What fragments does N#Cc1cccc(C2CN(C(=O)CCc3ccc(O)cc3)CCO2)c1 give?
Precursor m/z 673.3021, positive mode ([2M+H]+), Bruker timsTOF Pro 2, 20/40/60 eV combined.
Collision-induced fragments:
strong (>30%): 337.155 [C20H21N2O3+]
medium (5-30%): 107.050 [C7H7O+] 189.103 [C11H13N2O+]
Ion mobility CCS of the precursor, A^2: 248.1
